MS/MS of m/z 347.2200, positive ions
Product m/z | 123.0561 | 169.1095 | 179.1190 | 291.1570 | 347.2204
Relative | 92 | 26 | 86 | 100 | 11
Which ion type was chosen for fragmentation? [M+H]+
Formula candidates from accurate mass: C14H27FN6O3 (-0.4 ppm), C17H26N6O2 (+2.9 ppm), C17H34N2OS2 (+4.2 ppm), C12H27ClN10 (+5.4 ppm); 28 CHNOPSFCl formulas within 10 ppm
Anyone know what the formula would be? C17H26N6O2
Does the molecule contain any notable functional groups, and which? amide, piperidine, pyrazole
Candidate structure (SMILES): CCc1c(C(=O)N2CCC(c3nc(=O)[nH][nH]3)CC2)cnn1C(C)(C)C
Which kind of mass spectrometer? Bruker timsTOF Pro 2
Energy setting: 20 eV
Collision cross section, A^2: 191.1
